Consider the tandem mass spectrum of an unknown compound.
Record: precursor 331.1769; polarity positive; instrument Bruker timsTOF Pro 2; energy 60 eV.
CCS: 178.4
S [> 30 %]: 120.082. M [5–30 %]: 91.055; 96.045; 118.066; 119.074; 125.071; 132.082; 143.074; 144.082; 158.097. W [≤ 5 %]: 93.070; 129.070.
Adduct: [M+H]+
Formula: C17H22N4O3
Smiles: Cc1cccc(N(CCC(N)=O)Cc2cc(=O)n(C)c(=O)n2C)c1
